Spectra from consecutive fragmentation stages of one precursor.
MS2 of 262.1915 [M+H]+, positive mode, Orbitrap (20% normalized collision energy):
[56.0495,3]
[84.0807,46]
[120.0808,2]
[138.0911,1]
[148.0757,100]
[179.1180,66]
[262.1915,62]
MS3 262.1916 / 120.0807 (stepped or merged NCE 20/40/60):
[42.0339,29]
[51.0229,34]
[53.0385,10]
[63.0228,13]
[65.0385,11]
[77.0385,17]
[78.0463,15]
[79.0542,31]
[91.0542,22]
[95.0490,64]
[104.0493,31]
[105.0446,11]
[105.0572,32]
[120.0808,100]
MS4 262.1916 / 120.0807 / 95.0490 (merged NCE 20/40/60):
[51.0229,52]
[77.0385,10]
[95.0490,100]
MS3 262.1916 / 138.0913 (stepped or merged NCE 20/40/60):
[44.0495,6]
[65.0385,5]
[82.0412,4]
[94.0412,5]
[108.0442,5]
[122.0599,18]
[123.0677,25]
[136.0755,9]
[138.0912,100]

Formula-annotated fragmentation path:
C15H24N3O+, minus C7H14N2O gives C8H10N+
Formula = C15H23N3O
Smiles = c1(C(=O)N(C)C2CCNCC2)cccc(N(C)C)c1
